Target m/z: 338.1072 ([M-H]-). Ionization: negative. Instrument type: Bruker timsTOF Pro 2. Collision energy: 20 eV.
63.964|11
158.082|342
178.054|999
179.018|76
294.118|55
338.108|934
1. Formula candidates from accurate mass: C10H20F3NO8 (+1.1 ppm), C16H21NO5S (+1.3 ppm), C7H21ClF2N7O2P (-1.8 ppm), C13H19F2NO7 (+4.5 ppm), C11H19F2N5O3S (-9.4 ppm); 64 CHNOPSFCl formulas within 10 ppm
2. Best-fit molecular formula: C16H21NO5S
3. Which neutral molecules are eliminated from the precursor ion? CO2 (carbon dioxide) to 294.118
4. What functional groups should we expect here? carboxylic acid, methoxy, sulfonamide, benzene ring, piperidine
5. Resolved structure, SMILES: O=S(=O)(C1Cc2ccccc2C1)N1CCCC(OC)(C(=O)O)C1
